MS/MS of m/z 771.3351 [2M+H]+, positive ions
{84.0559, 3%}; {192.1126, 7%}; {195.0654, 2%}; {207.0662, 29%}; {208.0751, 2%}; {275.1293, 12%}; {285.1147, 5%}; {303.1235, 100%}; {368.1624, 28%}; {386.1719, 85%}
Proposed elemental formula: C20H23N3O5. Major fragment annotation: 386.1719 C20H24N3O5+; 368.1624 C20H22N3O4+; 192.1126 C10H14N3O+. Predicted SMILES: COc1c(C)c2c(c(O)c1CC=C(C)CCC(=O)Nc1cn[nH]c1)C(=O)OC2. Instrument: Bruker timsTOF Pro 2. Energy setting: 40 eV. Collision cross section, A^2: 274.1.
